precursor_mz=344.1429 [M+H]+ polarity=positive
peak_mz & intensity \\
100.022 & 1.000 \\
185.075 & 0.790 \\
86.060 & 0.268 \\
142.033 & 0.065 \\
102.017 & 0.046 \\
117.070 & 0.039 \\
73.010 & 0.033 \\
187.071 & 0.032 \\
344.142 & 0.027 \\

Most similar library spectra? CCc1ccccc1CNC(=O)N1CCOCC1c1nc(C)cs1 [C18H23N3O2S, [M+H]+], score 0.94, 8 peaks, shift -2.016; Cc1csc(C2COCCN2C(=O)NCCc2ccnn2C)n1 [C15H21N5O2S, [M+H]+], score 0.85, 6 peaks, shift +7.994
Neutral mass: 343.1354
Which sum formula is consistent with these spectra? C18H21N3O2S
Which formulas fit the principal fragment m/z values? 185.075 C8H13N2OS+, 142.033 C6H8NOS+, 117.070 C9H9+, 100.022 C4H6NS+, 86.060 C4H8NO+
How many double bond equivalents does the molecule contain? 10
Translate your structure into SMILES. Cc1csc(C2COCCN2C(=O)NCC2Cc3ccccc32)n1
Library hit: N-({bicyclo[4.2.0]octa-1,3,5-trien-7-yl}methyl)-3-(4-methyl-1,3-thiazol-2-yl)morpholine-4-carboxamide
Instrument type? Bruker timsTOF Pro 2
CE: stepped 20/40/60 eV
CCS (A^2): 175.8
